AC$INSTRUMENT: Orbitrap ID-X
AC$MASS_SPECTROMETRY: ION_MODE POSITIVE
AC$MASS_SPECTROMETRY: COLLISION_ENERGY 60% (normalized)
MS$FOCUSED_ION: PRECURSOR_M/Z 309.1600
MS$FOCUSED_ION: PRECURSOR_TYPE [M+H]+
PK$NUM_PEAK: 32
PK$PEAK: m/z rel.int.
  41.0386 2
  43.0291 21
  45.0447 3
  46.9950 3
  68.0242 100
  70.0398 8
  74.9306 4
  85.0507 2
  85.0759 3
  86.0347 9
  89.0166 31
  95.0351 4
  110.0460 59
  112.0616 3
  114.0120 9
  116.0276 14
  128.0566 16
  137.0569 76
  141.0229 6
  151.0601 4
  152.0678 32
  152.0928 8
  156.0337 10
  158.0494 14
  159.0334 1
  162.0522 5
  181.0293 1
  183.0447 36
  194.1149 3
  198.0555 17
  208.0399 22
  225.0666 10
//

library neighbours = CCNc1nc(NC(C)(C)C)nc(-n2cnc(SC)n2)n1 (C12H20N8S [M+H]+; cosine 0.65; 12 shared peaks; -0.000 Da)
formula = C12H20N8S
name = 6-[3-(METHYLSULFANYL)-1H-1,2,4-TRIAZOL-1-YL]-N2,N4-BIS(PROPAN-2-YL)-1,3,5-TRIAZINE-2,4-DIAMINE
smiles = CSc1ncn(-c2nc(NC(C)C)nc(NC(C)C)n2)n1
